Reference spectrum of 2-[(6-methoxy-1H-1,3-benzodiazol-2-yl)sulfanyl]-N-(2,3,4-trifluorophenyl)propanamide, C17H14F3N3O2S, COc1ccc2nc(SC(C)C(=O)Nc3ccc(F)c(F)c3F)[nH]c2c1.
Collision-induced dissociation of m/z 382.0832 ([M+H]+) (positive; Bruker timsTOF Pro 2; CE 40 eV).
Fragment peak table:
149.071(10) "C8H9N2O+",
165.012(8) "C7H5N2OS+",
174.053(21) "C8H7F3N+",
179.028(31) "C8H7N2OS+",
180.035(37),
181.043(38) "C8H9N2OS+",
207.059(100),
235.054(18) "C11H11N2O2S+"
